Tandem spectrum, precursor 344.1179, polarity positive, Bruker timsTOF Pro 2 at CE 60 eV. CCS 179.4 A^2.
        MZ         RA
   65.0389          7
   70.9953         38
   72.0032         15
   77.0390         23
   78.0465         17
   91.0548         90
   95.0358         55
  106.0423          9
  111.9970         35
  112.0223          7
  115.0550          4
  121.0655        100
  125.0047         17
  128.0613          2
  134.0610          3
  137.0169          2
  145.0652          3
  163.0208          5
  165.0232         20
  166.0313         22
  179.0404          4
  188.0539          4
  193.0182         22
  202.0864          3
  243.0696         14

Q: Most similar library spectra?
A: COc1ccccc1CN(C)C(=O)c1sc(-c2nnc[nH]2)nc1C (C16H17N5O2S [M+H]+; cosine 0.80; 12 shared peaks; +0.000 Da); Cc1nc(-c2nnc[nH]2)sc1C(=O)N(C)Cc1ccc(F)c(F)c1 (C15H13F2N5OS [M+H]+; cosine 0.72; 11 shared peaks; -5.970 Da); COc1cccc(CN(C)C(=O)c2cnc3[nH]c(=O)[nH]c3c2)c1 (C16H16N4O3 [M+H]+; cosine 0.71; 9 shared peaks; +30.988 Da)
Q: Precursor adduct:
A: [M+H]+
Q: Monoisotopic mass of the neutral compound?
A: 343.1103
Q: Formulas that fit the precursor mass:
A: C17H23Cl2NO2 (+0.1 ppm), C16H14F5N3 (-0.5 ppm), C16H17N5O2S (+1.0 ppm), C14H24Cl2FNO3 (-3.2 ppm), C16H14FN5O3 (+7.4 ppm); 70 CHNOPSFCl formulas within 10 ppm
Q: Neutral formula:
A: C16H17N5O2S
Q: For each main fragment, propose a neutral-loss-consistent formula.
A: 193.0182 C7H5N4OS+, 165.0232 C6H5N4S+, 134.0610 C8H8NO+, 121.0655 C8H9O+, 91.0548 C7H7+, 78.0465 C6H6+, 77.0390 C6H5+, 65.0389 C5H5+
Q: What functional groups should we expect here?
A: amide; methoxy; benzene ring; thiazole
Q: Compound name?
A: N-[(3-methoxyphenyl)methyl]-N,4-dimethyl-2-(4H-1,2,4-triazol-3-yl)-1,3-thiazole-5-carboxamide
Q: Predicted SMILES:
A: COc1cccc(CN(C)C(=O)c2sc(-c3nnc[nH]3)nc2C)c1
